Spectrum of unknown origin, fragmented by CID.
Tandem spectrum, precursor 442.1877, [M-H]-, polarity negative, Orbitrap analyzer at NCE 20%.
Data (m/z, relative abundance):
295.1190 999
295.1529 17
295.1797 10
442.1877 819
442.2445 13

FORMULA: C25H25N5O3
SMILES: COc1ccc(-c2cc3nc4c(c(=O)n3[nH]2)CCN(C(=O)Nc2ccc(C)cc2C)C4)cc1
